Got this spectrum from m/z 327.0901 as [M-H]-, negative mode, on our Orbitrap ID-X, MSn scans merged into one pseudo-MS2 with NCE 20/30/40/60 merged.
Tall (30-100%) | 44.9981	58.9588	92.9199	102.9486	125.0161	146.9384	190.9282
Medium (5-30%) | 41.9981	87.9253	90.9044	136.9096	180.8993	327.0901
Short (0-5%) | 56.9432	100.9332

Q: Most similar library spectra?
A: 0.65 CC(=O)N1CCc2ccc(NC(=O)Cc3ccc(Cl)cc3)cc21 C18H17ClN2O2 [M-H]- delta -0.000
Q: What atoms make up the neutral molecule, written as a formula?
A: C18H17ClN2O2
Q: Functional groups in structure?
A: amide, lactam, benzene ring, aryl chloride
Q: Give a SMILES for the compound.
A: O=C(Cc1ccc(Cl)cc1)NC1CC(=O)N(c2ccccc2)C1
Q: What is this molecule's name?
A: 2-(4-chlorophenyl)-N-(5-oxo-1-phenylpyrrolidin-3-yl)acetamide
